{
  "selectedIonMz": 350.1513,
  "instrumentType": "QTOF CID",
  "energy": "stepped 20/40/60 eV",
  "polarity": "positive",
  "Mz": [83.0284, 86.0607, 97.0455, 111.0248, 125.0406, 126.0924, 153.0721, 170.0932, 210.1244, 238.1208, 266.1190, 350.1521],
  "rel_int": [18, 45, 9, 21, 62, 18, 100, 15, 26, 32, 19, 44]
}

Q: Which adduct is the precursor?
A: [M+H]+
Q: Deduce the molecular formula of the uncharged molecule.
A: C17H20FN3O4
Q: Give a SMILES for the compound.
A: CCC(Oc1ccccc1F)C(=O)N1CC(O)CC1c1nc(C)no1
